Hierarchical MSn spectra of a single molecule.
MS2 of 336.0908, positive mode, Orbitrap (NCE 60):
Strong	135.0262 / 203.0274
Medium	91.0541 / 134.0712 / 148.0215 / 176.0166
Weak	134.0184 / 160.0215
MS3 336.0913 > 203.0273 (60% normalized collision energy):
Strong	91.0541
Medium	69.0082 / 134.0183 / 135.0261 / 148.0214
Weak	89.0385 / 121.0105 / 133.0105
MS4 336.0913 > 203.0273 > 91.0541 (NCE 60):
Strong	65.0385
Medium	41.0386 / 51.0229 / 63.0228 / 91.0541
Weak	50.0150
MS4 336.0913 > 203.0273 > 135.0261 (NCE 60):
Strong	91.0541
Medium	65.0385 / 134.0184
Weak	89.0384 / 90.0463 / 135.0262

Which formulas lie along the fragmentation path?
C17H14N5OS+ -(C7H7N3)-> C10H7N2OS+
Anyone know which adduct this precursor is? [M+H]+. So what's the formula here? C17H13N5OS. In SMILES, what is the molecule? Cc1cn2nc(C(=O)Nc3nc(-c4ccccc4)cs3)ccc2n1.
